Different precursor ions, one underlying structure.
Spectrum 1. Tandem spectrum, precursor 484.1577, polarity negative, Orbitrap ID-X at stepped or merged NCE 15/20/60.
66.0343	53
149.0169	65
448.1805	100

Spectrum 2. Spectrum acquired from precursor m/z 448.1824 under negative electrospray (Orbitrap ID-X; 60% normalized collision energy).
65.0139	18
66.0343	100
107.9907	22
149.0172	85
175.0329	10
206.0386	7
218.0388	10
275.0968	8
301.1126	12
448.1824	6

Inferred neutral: 449.1883 from 484.1577 as [M+Cl]-; 449.1897 from 448.1824 as [M-H]-
FORMULA	C24H27N5O2S
FRAGMENTS	from the [M-H]- precursor, 301.1126 C15H17N4OS-, 218.0388 C10H8N3OS-, 149.0172 C7H5N2S-, 66.0343 C4H4N-, 65.0139 C3HN2-
SMILES	O=C(c1cc(-c2cccs2)[nH]n1)N1CCCN(C2CCN(Cc3ccccc3)C2=O)CC1
NAME	1-BENZYL-3-{4-[3-(THIOPHEN-2-YL)-1H-PYRAZOLE-5-CARBONYL]-1,4-DIAZEPAN-1-YL}PYRROLIDIN-2-ONE
